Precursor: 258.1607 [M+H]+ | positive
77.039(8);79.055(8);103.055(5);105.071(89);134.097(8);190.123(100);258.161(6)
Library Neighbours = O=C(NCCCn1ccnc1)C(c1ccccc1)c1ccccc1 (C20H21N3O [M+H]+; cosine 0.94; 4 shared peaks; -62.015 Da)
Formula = C15H19N3O
Fragments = 190.123 C12H16NO+, 134.097 C9H12N+, 105.071 C8H9+, 79.055 C6H7+, 77.039 C6H5+
Smiles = Cc1ccc(CC(=O)NCCCn2ccnc2)cc1
Instrument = Bruker timsTOF Pro 2
Collision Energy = 20/40/60 eV combined
Ccs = 161.3
